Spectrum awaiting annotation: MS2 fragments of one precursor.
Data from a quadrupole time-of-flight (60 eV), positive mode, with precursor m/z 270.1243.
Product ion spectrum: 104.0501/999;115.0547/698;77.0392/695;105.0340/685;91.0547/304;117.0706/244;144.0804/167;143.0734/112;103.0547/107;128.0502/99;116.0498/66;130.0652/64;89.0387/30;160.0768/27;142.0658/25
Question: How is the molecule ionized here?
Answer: [M+H]+
Question: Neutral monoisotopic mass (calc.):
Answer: 269.1164
Question: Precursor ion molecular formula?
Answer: C15H16N3O2+
Question: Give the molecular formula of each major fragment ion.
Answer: 144.0804 C10H10N+; 143.0734 C10H9N+; 130.0652 C9H8N+; 128.0502 C9H6N+; 116.0498 C8H6N+; 77.0392 C6H5+
Question: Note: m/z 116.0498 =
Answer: C8H6N+
Question: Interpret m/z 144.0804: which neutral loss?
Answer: C5H6N2O2
Question: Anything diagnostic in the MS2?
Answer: 77.0392 = phenyl
Question: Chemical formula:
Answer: C15H15N3O2
Question: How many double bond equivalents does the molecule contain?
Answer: 10
Question: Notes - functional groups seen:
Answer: urea; benzene ring; alkyne
Question: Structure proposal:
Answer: C#CCNC(=O)NCCc1coc(-c2ccccc2)n1
